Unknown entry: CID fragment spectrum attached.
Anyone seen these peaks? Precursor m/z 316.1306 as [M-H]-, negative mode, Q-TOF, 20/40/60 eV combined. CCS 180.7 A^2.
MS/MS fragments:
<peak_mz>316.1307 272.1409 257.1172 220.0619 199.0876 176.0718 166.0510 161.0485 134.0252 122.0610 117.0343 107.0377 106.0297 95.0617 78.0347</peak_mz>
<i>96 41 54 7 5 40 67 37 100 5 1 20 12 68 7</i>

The [M-H]- assignment implies a neutral mass of 316.1306 + 1.0073 = 317.1379 Da.
41 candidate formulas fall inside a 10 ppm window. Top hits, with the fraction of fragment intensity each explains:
C16H19N3O4 +1.0 ppm, 100%
C13H20FN3O5 -2.6 ppm, 77%
C10H20N7O3P +4.3 ppm, 88%
C9H16FN9O3 +5.9 ppm, 90%
The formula C16H19N3O4 best accounts for the observed fragments, at +1.0 ppm and RDBE 9.
Interpreting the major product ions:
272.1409 C15H18N3O2-, loss of carbon dioxide (CO2)
176.0718 C10H10NO2-, loss of C6H8N2O2
166.0510 C8H8NO3-, loss of C8H10N2O
134.0252 C7H4NO2-, loss of C9H14N2O2
95.0617 C5H7N2-, loss of C11H11NO4
These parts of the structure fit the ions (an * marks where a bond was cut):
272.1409 *c1cc(OC)ccc1NC(=O)CCn1nc(C)cc1C
176.0718 *CCC(=O)Nc1ccc(OC)cc1*
166.0510 *Nc1ccc(OC)cc1C(=O)O
134.0252 *Nc1ccc(*)cc1C(=O)O
All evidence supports C16H19N3O4 with the connectivity COc1ccc(NC(=O)CCn2nc(C)cc2C)c(C(=O)O)c1.
